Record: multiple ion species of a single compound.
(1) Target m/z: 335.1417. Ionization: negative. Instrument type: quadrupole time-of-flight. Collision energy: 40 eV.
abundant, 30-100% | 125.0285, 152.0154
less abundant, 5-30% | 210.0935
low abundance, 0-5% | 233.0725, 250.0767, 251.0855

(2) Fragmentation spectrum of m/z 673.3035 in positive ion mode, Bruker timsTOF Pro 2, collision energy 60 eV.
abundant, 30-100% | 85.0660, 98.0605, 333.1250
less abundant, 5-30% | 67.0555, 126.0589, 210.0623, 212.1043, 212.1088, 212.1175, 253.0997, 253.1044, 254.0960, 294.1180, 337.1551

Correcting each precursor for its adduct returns 336.1490 from 335.1417 as [M-H]-; 336.1481 from 673.3035 as [2M+H]+.
Formula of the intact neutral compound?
C17H21FN2O4
Key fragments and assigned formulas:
from the [2M+H]+ precursor, 98.0605 C5H8NO+, 85.0660 C5H9O+, 67.0555 C5H7+
Molecular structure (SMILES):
CN1CC(C(=O)Nc2cc(F)ccc2OCC2CCCO2)CC1=O
What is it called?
N-{5-fluoro-2-[(oxolan-2-yl)methoxy]phenyl}-1-methyl-5-oxopyrrolidine-3-carboxamide
